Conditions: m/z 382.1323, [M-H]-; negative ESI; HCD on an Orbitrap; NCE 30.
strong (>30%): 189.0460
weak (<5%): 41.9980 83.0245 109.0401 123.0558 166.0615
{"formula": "C19H18FN5O3", "precursor_ion": "C19H17FN5O3-", "smiles": "Cc1cc(=O)n(CC(=O)NCCn2nc(-c3ccc(F)cc3)ccc2=O)cn1"}
